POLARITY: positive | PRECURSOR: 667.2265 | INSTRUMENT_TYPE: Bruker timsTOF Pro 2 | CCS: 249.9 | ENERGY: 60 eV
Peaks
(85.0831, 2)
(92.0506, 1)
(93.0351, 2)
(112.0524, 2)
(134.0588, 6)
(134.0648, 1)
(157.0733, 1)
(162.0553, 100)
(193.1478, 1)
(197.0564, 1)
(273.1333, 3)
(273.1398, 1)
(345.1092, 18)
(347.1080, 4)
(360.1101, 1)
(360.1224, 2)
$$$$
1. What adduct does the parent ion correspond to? [2M+Na]+
2. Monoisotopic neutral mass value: 322.1197
3. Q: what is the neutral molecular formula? C15H19ClN4O2
4. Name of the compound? N-[1-(4-chlorophenyl)butyl]-2-(4-methyl-5-oxo-4,5-dihydro-1H-1,2,4-triazol-1-yl)acetamide
5. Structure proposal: CCCC(NC(=O)Cn1ncn(C)c1=O)c1ccc(Cl)cc1
